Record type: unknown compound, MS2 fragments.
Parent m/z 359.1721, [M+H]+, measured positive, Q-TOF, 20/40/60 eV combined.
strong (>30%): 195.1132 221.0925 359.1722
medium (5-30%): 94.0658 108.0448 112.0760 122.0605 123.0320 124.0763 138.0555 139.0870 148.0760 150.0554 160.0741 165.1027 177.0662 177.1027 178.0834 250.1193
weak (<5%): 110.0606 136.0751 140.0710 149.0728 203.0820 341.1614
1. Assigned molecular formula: C18H22N4O4
2. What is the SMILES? c1(C2OCCC2NC(=O)Nc2c(C)noc2C2CC2)ccc(OC)nc1
